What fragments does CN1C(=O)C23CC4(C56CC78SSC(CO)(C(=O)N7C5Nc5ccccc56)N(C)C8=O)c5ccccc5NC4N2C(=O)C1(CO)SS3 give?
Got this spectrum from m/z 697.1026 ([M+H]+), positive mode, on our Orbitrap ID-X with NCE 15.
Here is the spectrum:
348.0468 [100]
350.0625 [61] C15H16N3O3S2+
284.1031 [41]
286.1188 [38]
285.1109 [27]
283.0953 [15]
282.0877 [2]
267.1006 [2]
